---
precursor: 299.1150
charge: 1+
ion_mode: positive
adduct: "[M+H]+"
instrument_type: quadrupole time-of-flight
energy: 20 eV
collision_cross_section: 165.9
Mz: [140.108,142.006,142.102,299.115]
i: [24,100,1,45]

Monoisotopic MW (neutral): 298.1084. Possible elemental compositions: C14H19ClN2O3 (-2.3 ppm), C13H11FN8 (-4.5 ppm), C11H18F3N2O2P (+6.5 ppm), C12H24ClO4P (-7.9 ppm), C12H15F5N2O (-9.2 ppm); 38 CHNOPSFCl formulas within 10 ppm. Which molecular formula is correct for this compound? C14H19ClN2O3. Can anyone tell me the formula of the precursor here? C14H20ClN2O3+. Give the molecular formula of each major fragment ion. 142.006 C6H5ClNO+, 140.108 C8H14NO+. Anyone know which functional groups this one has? carboxylic acid, amide, piperidine, aryl chloride. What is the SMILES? Cn1cc(Cl)cc1C(=O)N1CCCC(CCC(=O)O)C1.
